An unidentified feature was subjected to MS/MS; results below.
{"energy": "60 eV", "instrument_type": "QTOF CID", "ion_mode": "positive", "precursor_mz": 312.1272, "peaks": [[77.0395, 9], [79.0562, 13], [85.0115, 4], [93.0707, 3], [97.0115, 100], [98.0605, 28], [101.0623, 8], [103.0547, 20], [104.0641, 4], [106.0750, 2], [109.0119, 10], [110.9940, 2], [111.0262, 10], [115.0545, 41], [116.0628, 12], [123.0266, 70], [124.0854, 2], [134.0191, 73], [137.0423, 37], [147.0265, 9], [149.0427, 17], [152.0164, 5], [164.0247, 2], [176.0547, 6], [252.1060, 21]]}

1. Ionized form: [M+H]+
2. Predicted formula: C15H21NO4S
3. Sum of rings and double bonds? 6
4. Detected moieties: ester, amide, alcohol, methoxy, pyrrolidine, thiophene
5. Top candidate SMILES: O=C(CCCC(=O)OC)N1CC(CO)C(c2ccsc2)C1
6. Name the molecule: methyl 5-[(3S,4R)-3-(hydroxymethyl)-4-(thiophen-3-yl)pyrrolidin-1-yl]-5-oxopentanoate
